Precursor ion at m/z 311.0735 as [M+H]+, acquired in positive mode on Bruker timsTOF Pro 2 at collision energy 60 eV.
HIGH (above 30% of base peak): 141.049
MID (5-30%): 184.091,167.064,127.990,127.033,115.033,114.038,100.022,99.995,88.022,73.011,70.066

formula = C13H15ClN4OS
smiles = Cc1csc(N2CCN(C(=O)c3cc(Cl)c[nH]3)CC2)n1
name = 1-(4-chloro-1H-pyrrole-2-carbonyl)-4-(4-methyl-1,3-thiazol-2-yl)piperazine
